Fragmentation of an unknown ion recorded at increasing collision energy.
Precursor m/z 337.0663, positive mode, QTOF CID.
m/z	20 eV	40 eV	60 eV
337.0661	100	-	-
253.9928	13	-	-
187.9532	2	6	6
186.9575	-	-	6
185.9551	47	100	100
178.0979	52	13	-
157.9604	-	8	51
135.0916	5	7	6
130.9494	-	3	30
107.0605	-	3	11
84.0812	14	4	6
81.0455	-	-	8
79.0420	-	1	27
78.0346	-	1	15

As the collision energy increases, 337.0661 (C14H18BrN4O+) gives way to 185.9551 (C6H5BrNO+) as the dominant ion.
{"adduct": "[M+H]+", "fragments": "185.9551 C6H5BrNO+; 178.0979 C9H12N3O+; 157.9604 C5H5BrN+; 107.0605 C6H7N2+; 84.0812 C5H10N+; 79.0420 C5H5N+; 78.0346 C5H4N+", "formula": "C14H17BrN4O", "smiles": "Cn1cc(Br)cc1C(=O)N1CCCCC1c1ncc[nH]1"}
